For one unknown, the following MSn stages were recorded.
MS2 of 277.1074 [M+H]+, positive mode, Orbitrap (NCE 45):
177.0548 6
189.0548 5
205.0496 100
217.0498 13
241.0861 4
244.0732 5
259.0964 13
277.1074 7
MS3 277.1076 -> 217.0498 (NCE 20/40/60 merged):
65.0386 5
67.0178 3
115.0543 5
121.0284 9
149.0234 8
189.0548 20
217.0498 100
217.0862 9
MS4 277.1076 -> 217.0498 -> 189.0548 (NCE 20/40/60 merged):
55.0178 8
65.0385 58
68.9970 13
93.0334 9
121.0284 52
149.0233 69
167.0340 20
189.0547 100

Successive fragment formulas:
C15H17O5+ -(C3H8O)-> C12H9O4+ -(CO)-> C11H9O3+
{"formula": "C15H16O5", "class": "Benzopyrans / 1-benzopyrans", "np_class": "Polyketides; Chromanes; Chromones", "smiles": "Cc1cc(=O)c2c(O)c3c(cc2o1)OC(C(C)(C)O)C3", "name": "Visammiol", "main_family": "Apiaceae"}
